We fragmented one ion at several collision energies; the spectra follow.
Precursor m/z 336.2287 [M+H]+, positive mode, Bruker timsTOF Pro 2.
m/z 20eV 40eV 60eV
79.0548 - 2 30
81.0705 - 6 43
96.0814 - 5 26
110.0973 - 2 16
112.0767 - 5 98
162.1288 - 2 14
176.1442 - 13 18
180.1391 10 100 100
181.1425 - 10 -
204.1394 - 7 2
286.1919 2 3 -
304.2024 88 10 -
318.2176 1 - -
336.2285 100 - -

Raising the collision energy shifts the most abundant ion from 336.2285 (C18H30N3O3+) to 180.1391 (C11H18NO+).
{"formula": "C18H29N3O3", "smiles": "OC1(Cc2nc(C3CC3)no2)CCCN(CC2(OC)CCCC2)C1", "name": "3-[(3-cyclopropyl-1,2,4-oxadiazol-5-yl)methyl]-1-[(1-methoxycyclopentyl)methyl]piperidin-3-ol"}
